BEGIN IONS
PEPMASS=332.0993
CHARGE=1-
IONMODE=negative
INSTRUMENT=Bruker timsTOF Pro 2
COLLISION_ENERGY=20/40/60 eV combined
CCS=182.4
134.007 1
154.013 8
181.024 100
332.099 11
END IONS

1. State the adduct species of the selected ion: [M-H]-
2. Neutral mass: 333.1060
3. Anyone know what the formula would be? C15H16FN5OS
4. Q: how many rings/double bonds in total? 10
5. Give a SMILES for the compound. c1c(C)c(F)cc2nc(NC(=O)NCCCn3ccnc3)sc12
6. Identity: 3-(5-fluoro-6-methyl-1,3-benzothiazol-2-yl)-1-[3-(1H-imidazol-1-yl)propyl]urea
